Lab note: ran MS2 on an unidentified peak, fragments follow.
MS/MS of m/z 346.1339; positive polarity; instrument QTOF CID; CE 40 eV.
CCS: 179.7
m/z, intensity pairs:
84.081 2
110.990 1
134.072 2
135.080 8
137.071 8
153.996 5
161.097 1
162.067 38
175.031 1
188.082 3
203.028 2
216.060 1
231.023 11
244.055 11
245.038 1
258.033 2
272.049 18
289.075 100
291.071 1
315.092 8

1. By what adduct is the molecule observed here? [M+H]+
2. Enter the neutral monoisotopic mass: 345.1259
3. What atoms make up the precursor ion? C16H20N5O2S+
4. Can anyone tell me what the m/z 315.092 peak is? C15H15N4O2S+
5. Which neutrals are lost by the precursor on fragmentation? CH5N (methylamine) to 315.092
6. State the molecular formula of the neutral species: C16H19N5O2S
7. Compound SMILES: CN1CCN(c2ccc(NC(=O)c3cc(C(N)=O)cs3)cn2)CC1
